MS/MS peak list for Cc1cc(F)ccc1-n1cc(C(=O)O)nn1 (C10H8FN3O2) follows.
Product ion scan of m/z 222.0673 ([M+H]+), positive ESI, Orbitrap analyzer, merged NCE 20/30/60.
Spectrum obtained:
strong (>30%): 176.051 148.056 222.068 [C10H9FN3O2+]
medium (5-30%): 135.048 129.044 119.049 109.044 [C7H6F+] 121.045
